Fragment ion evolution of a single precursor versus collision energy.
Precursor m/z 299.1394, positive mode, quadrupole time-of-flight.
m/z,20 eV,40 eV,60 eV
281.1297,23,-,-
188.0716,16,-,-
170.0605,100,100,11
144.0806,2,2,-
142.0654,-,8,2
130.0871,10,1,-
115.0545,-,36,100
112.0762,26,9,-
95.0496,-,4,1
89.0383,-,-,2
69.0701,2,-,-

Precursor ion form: [M+H]+
Base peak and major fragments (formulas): 281.1297 C17H17N2O2+; 188.0716 C11H10NO2+; 170.0605 C11H8NO+; 112.0762 C6H10NO+
Predicted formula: C17H18N2O3
Name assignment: rac-(1R,2S)-2-(5-phenyl-1H-pyrrole-2-amido)cyclopentane-1-carboxylic acid
Structural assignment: O=C(NC1CCCC1C(=O)O)c1ccc(-c2ccccc2)[nH]1
